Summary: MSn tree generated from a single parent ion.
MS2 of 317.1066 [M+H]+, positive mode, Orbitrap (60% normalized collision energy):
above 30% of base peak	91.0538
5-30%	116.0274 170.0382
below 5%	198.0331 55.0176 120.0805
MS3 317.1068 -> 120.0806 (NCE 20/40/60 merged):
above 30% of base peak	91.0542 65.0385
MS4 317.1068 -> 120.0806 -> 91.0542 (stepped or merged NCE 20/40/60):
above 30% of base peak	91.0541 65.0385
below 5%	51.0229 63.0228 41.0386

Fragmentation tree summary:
C15H17N4O2S+ -(C7H7N3O2S)-> C8H10N+ -(CH3N)-> C7H7+
- Candidate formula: C15H16N4O2S
- Any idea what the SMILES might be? Cc1nnc(NC(=O)C2CC(=O)N(Cc3ccccc3)C2)s1
